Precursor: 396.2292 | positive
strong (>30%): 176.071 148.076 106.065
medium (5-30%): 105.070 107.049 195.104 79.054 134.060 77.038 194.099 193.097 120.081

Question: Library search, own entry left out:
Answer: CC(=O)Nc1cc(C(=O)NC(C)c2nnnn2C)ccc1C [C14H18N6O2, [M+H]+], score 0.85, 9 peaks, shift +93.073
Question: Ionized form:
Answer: [M+H]+
Question: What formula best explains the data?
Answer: C23H29N3O3
Question: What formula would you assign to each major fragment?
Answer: 176.071 C10H10NO2+, 148.076 C9H10NO+, 106.065 C7H8N+
Question: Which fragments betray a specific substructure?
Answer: 77.038 = phenyl
Question: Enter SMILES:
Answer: CC(=O)Nc1cc(C(=O)NCc2cccc(CN3CCOC(C)C3)c2)ccc1C
Question: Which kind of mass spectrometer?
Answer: Bruker timsTOF Pro 2
Question: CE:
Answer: 60 eV
Question: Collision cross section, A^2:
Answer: 187.5
